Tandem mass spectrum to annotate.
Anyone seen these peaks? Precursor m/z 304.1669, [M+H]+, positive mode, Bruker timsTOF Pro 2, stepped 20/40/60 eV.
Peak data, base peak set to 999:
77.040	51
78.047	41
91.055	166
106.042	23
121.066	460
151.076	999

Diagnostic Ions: 121.066 = methoxybenzyl; 91.055 = benzyl/tropylium; 77.040 = phenyl
Formula: C16H21N3O3
Rdbe: 8
Groups: methoxy, tertiary amine, benzene ring, pyrrolidine
Name: 5-{1-[(2,4-dimethoxyphenyl)methyl]pyrrolidin-3-yl}-3-methyl-1,2,4-oxadiazole
Smiles: COc1ccc(CN2CCC(c3nc(C)no3)C2)c(OC)c1
